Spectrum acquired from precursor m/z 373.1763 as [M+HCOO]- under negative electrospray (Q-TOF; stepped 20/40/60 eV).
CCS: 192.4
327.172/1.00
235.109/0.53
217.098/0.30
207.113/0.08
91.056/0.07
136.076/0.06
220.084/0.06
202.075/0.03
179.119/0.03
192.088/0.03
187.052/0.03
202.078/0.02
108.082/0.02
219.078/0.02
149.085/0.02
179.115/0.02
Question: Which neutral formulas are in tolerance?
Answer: C9H22F2N8O3 (-0.6 ppm), C19H24N2O3 (-1.8 ppm), C14H27F3N2OS (-4.6 ppm), C17H29O4P (-6.9 ppm); 36 CHNOPSFCl formulas within 10 ppm
Question: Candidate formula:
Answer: C19H24N2O3
Question: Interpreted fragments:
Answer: 327.172 C19H23N2O3-; 235.109 C12H15N2O3-; 217.098 C12H13N2O2-; 207.113 C11H15N2O2-; 91.056 C7H7-
Question: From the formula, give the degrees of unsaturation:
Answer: 9
Question: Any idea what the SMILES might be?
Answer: CC(C)c1cc(C(=O)N(C)CC(O)Cc2ccccc2)cc(O)n1
